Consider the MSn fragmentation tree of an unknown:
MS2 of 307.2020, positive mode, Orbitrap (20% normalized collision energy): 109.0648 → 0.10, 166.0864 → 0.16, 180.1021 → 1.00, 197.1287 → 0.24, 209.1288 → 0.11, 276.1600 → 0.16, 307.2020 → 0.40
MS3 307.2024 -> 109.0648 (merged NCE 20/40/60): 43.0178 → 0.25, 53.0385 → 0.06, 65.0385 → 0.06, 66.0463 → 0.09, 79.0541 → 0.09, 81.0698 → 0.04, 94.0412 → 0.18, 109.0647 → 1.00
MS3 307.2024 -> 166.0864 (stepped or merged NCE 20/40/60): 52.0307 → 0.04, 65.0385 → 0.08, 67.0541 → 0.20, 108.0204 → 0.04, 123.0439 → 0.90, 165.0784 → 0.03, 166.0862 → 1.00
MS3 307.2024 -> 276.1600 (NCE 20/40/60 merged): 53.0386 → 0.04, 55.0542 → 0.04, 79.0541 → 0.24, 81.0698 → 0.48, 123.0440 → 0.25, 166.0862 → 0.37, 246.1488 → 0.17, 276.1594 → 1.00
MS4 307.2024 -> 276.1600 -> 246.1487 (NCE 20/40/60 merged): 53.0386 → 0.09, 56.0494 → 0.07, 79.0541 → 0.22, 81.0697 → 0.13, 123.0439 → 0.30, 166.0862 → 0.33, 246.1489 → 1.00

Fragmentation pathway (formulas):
C17H27N2O3+ -(C10H18N2O2)-> C7H9O+
C17H27N2O3+ -(C8H15NO)-> C9H12NO2+
C17H27N2O3+ -(CH5N)-> C16H22NO3+ -(CH2O)-> C15H20NO2+
Selected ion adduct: [M+H]+. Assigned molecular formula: C17H26N2O3. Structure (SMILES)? CCc1ccc(C(=O)N2CCN(C)C3(CCOCC3)CC2)o1.
